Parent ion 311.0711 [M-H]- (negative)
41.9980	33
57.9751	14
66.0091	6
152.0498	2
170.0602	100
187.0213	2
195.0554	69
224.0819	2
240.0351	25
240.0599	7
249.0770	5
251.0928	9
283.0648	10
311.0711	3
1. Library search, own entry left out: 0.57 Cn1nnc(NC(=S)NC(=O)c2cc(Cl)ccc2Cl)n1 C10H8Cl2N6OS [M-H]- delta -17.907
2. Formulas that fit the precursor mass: C12H22FO2PS2 (+0.3 ppm), C9H12F4N6S (+1.1 ppm), C7H14F5N4O2P (+3.0 ppm), C14H12N6OS (-3.1 ppm), C16H21ClS2 (+3.4 ppm); 36 CHNOPSFCl formulas within 5 ppm
3. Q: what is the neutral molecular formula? C14H12N6OS
4. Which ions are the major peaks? 170.0602 C11H8NO-; 66.0091 C2N3-; 57.9751 CNS-; 41.9980 CNO-
5. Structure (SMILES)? Cn1nnc(NC(=S)NC(=O)c2ccc3ccccc3c2)n1
6. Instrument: Orbitrap ID-X
7. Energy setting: merged NCE 15/20/60
